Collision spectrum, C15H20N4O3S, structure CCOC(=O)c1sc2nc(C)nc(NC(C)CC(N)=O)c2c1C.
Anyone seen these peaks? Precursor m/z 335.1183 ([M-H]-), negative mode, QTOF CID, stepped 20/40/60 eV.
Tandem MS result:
136.010:3
162.013:6
177.036:19
178.044:14 C8H8N3S-
204.059:3 C10H10N3S-
250.065:100 C11H12N3O2S-
276.080:12 C13H14N3O2S-
335.118:38 C15H19N4O3S-
CCS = 182.8
